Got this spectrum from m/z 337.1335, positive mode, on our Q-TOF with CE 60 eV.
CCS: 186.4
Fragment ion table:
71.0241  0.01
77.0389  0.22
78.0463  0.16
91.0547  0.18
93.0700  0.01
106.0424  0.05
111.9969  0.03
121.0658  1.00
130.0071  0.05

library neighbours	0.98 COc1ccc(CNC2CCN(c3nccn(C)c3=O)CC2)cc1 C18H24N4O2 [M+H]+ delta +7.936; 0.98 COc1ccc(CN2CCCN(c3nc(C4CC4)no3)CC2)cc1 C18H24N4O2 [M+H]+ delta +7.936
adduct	[M+H]+
formula	C15H20N4O3S
fragments	130.0071 C3H4N3OS+, 121.0658 C8H9O+, 91.0547 C7H7+, 78.0463 C6H6+, 77.0389 C6H5+
groups	amide; methoxy; thioether; benzene ring
smiles	CCCn1c(SCC(=O)NCc2ccc(OC)cc2)n[nH]c1=O
